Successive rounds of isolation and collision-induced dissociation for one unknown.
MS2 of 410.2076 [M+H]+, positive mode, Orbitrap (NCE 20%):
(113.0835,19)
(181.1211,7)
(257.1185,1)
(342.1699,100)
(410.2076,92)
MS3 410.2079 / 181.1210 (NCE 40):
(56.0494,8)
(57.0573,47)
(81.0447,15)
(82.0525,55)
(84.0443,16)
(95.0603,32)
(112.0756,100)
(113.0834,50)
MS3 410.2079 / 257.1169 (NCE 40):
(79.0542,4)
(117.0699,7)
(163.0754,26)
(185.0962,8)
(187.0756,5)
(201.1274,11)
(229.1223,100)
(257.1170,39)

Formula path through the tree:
C23H28N3O4+, minus C14H13O3 gives C9H15N3O+
C23H28N3O4+, minus C7H11N3O gives C16H17O3+
formula: C23H27N3O4
smiles: Cc1c(OC(C)C(=O)NCCCn2ccnc2)ccc2c3c(c(=O)oc12)CCCC3
name: N-[3-(1H-imidazol-1-yl)propyl]-2-[(4-methyl-6-oxo-7,8,9,10-tetrahydro-6H-benzo[c]chromen-3-yl)oxy]propanamide
